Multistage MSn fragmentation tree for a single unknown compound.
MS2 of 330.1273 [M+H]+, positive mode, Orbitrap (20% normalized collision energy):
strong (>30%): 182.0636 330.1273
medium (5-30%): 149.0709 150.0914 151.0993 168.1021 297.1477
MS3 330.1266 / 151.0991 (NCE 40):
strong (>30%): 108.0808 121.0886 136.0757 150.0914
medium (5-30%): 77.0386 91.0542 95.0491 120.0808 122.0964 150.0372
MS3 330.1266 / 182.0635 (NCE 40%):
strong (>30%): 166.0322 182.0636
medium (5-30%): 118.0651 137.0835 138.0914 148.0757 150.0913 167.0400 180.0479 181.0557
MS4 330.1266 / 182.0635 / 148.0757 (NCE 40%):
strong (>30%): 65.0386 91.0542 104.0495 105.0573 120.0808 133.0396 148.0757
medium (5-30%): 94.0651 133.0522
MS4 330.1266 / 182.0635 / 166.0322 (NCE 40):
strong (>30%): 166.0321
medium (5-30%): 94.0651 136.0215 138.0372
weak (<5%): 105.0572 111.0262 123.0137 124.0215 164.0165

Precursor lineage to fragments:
C17H20N3O2S+, minus C8H7N2OS gives C9H13NO+
C17H20N3O2S+, minus C8H8N2O gives C9H12NOS+, minus H2S gives C9H10NO+
C17H20N3O2S+, minus C8H8N2O gives C9H12NOS+, minus CH4 gives C8H8NOS+
1. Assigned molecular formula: C17H19N3O2S
2. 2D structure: COc1ccc2nc(SCc3ncc(C)c(OC)c3C)[nH]c2c1
3. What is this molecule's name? Ufiprazole
